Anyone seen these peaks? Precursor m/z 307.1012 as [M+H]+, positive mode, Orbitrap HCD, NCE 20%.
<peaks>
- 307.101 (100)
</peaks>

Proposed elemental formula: C17H14N4S
